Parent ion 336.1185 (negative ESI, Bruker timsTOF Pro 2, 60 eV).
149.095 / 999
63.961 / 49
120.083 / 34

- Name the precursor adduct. [M-H]-
- Monoisotopic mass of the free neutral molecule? 337.1260
- Top-ranked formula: C16H20FN3O2S
- Elemental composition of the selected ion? C16H19FN3O2S-
- Assign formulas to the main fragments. 63.961 O2S-
- Identify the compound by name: N-(5-cyclopentyl-1H-pyrazol-3-yl)-1-(2-fluoro-4-methylphenyl)methanesulfonamide
- What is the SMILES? Cc1ccc(CS(=O)(=O)Nc2cc(C3CCCC3)[nH]n2)c(F)c1
